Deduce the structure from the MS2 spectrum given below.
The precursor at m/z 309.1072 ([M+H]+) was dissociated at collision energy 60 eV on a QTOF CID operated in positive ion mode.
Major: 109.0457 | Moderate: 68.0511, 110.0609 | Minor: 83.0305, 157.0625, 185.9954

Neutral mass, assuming [M+H]+: 309.1072 - 1.0073 = 308.0999 Da.
Got 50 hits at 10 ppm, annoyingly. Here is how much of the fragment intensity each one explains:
C8H17FN8S2 -0.8 ppm, 100%
C15H17FN2O2S +1.4 ppm, 98%
C12H18F2N2O3S -2.3 ppm, 100%
C10H12F4N6O -3.1 ppm, 99%
C8H14F2N8OS +6.5 ppm, 100%
No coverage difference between C15H17FN2O2S and C8H17FN8S2 was observed; formula = C15H17FN2O2S (+1.4 ppm, RDBE 8).
MS2 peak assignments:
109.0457 C7H6F+, loss of C8H12N2O2S; fluorobenzyl
68.0511 C4H6N+, loss of C11H12FNO2S
Here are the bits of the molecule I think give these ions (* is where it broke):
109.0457 *Cc1ccc(F)cc1
Structure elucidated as Cc1noc(C)c1CSCC(=O)NCc1ccc(F)cc1; its formula is C15H17FN2O2S.
